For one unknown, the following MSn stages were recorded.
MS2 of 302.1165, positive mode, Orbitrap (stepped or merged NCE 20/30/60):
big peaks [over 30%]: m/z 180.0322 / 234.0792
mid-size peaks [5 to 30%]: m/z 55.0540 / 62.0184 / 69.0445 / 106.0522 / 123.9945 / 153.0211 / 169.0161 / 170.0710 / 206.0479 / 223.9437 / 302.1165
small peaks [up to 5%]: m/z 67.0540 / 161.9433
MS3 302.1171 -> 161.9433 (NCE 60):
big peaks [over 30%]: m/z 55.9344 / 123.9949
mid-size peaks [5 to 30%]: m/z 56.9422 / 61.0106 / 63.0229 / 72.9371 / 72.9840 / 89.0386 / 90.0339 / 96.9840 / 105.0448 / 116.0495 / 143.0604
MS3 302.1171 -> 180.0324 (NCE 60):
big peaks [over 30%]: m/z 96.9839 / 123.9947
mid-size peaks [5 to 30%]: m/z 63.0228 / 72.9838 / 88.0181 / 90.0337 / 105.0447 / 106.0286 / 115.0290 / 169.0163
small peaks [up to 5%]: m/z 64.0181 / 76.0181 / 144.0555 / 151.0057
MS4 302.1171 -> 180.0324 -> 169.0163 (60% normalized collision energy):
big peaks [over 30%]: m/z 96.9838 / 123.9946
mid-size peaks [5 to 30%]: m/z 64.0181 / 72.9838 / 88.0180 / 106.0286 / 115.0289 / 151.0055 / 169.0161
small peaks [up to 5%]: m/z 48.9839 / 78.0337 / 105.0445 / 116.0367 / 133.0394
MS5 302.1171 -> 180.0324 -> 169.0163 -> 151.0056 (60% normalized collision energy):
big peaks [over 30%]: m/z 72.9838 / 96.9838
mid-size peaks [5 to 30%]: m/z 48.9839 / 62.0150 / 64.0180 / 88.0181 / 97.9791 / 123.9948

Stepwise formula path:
C15H17ClN5+ -(C7H10N2)-> C8H7ClN3+
ADDUCT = [M+H]+
FORMULA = C15H16ClN5
SMILES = Cc1nc(N2CCC(n3ccnc3)CC2)c(Cl)cc1C#N
